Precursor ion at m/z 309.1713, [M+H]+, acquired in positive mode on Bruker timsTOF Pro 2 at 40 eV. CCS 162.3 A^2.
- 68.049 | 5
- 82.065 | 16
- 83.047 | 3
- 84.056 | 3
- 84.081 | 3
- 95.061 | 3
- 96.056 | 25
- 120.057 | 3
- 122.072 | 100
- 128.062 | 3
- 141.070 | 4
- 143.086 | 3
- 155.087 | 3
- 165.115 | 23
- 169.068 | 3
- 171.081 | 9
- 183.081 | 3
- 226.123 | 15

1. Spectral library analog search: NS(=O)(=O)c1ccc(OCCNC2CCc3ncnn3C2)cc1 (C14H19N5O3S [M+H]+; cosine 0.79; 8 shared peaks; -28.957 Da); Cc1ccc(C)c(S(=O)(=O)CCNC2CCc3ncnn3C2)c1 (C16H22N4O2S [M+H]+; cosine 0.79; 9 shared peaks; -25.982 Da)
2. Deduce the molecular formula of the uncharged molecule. C18H20N4O
3. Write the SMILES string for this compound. c1ccc2cc(OCCNC3CCc4ncnn4C3)ccc2c1
